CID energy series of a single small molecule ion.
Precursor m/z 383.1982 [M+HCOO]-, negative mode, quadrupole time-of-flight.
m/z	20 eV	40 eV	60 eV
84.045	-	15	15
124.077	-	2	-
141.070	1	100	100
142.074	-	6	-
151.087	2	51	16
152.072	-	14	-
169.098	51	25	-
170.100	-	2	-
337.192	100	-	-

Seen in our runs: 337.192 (C21H25N2O2-) tops the low-energy scan, 141.070 (C11H9-) tops the high-energy scan.
Provide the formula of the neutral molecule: C21H26N2O2. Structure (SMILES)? c1cc2ccccc2cc1CC(C)NC(=O)CCCNC(=O)C1CC1.
